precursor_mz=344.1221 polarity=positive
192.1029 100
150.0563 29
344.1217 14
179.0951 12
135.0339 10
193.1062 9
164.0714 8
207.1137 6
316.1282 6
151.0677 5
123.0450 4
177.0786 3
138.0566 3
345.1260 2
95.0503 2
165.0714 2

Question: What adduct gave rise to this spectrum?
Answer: [M+H]+
Question: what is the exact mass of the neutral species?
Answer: 343.1144
Question: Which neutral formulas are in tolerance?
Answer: C16H20F2NO3P (-0.2 ppm), C15H16F3N3O3 (+1.3 ppm), C10H19F2N5O4S (+6.5 ppm); 71 CHNOPSFCl formulas within 10 ppm
Question: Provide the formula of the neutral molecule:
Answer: C15H16F3N3O3
Question: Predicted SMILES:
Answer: COc1ccc2c(c1)N(Cc1nc(CC(F)(F)F)no1)CC(C)O2
Question: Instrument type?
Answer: Bruker timsTOF Pro 2
Question: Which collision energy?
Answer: stepped 20/40/60 eV
Question: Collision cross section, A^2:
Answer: 170.4
